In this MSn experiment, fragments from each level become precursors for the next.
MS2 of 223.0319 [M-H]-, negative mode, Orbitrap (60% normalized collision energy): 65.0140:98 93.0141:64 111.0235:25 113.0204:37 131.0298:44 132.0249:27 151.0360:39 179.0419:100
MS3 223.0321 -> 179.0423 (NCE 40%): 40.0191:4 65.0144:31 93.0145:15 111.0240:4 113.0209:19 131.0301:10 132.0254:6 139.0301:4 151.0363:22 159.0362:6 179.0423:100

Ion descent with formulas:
C10H5F2N2O2- -(CO2)-> C9H5F2N2-
- Best-fit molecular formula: C10H6F2N2O2
- Give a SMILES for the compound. O=C(O)c1cn[nH]c1-c1c(F)cccc1F
